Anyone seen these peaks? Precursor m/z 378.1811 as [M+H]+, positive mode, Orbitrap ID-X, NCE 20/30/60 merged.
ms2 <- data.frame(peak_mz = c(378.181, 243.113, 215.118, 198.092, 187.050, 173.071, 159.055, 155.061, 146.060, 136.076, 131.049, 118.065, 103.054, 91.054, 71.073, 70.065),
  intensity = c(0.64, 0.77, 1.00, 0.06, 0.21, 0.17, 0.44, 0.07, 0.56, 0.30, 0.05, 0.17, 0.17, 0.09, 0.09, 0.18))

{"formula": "C22H23N3O3", "precursor_ion": "C22H24N3O3+", "rdbe": "13", "smiles": "CC(C)Cn1nc(CC(=O)NCC(=O)c2ccccc2)c2ccccc2c1=O", "name": "EiM08-38448"}
